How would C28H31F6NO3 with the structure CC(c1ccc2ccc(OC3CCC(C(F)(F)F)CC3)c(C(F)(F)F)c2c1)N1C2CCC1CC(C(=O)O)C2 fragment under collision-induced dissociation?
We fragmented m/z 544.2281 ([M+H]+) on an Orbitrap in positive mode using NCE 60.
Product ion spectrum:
abundant | 156.1018 [C8H14NO2+] / 219.0621 [C13H9F2O+] / 239.0683 [C13H10F3O+]
less abundant | 95.0852 [C7H11+] / 138.0911 [C8H12NO+] / 153.0697 / 170.0726 / 171.0606 / 171.0804 / 191.0672 / 199.0553
low abundance | 110.0960 [C7H12N+]
